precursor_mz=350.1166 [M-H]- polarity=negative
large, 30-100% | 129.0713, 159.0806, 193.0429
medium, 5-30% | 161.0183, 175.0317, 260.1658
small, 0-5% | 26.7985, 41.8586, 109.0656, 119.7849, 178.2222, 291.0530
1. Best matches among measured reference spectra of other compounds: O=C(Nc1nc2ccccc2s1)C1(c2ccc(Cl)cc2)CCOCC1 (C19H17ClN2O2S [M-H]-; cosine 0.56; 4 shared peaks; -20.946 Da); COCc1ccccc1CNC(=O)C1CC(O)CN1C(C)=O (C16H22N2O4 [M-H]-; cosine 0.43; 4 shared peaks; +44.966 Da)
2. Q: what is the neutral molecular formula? C18H22ClNO4
3. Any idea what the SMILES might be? C1COCCC1(C(=O)N1CCC(C)(C(=O)O)C1)c1ccc(Cl)cc1
4. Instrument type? Bruker timsTOF Pro 2
5. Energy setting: 60 eV
6. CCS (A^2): 192.5
